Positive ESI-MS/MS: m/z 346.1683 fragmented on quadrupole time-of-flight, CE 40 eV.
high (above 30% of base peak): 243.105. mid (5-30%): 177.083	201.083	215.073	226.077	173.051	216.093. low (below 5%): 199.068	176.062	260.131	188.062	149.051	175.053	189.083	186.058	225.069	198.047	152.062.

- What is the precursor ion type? [M+H]+
- Which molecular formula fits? C17H20FN5O2
- Structure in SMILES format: c1cc(F)ccc1-n1nc(CCCNC(=O)CCOC)c(C#N)c1N
